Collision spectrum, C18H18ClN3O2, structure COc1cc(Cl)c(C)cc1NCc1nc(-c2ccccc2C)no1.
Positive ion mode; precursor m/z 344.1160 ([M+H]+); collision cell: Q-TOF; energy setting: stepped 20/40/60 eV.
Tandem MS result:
106.065 Th, 0.077 [C7H8N+]; 118.065 Th, 0.129 [C8H8N+]; 121.089 Th, 0.068 [C8H11N+]; 135.092 Th, 0.069; 168.022 Th, 0.545 [C8H7ClNO+]; 169.029 Th, 0.546; 182.037 Th, 0.085 [C9H9ClNO+]; 184.053 Th, 1.000 [C9H11ClNO+]
